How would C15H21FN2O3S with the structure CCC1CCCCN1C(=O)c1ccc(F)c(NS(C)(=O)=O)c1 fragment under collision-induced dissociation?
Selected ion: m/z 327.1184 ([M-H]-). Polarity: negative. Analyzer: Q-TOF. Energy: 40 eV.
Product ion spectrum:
76.971:10[CHO2S-] 89.028:8 110.041:10[C6H5FN-] 117.023:12 136.020:11[C7H3FNO-] 227.118:5[C14H15N2O-] 228.126:22[C14H16N2O-] 231.151:4[C14H19N2O-] 247.126:5[C14H16FN2O-] 248.134:44[C14H17FN2O-] 249.141:100[C14H18FN2O-] 259.145:3 327.120:26[C15H20FN2O3S-]
CCS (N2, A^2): 176.7
